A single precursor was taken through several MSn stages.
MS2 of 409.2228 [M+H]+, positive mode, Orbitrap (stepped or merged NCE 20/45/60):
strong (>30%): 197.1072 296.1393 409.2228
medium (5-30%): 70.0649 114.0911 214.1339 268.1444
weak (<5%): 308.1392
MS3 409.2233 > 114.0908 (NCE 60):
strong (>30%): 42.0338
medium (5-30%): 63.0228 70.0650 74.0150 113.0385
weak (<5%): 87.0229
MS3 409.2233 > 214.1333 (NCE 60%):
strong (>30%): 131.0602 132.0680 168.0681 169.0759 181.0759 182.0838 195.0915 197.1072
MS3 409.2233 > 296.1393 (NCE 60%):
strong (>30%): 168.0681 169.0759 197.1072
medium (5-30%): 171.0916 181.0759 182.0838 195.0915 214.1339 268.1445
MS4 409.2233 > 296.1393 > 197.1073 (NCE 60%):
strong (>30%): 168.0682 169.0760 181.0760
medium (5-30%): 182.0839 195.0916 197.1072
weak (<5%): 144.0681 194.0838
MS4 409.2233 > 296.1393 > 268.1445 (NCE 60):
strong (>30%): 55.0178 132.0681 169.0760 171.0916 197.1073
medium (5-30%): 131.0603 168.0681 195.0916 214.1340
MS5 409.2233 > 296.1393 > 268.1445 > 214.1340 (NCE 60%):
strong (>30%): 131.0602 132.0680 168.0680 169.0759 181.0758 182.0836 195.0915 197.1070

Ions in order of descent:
C23H29N4O3+ -(C17H17N3O2)-> C6H12NO+
C23H29N4O3+ -(C10H13NO3)-> C13H16N3+
C23H29N4O3+ -(C6H11NO)-> C17H18N3O2+ -(C4H5NO2)-> C13H13N2+
C23H29N4O3+ -(C6H11NO)-> C17H18N3O2+ -(CO)-> C16H18N3O+ -(C3H2O)-> C13H16N3+
- Proposed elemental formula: C23H28N4O3
- Inferred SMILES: O=C(C1CC(=O)N(C2CCOCC2)C1)N1CCC(c2ccc3cccnc3n2)CC1
- Identified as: 4-[4-(1,8-naphthyridin-2-yl)piperidine-1-carbonyl]-1-(oxan-4-yl)pyrrolidin-2-one
